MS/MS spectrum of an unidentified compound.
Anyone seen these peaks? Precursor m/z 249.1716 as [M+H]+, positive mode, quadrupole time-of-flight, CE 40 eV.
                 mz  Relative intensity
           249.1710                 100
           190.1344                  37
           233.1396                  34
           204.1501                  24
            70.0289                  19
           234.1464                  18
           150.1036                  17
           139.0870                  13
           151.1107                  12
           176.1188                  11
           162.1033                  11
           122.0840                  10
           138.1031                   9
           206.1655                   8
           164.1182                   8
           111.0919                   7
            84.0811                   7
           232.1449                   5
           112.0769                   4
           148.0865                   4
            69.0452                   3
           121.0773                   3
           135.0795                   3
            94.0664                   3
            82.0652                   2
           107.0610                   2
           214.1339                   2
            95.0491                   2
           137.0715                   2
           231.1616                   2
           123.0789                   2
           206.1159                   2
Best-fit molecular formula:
C13H20N4O
Which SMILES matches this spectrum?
CC(C)c1nccc(N2CCCC(C(N)=O)C2)n1
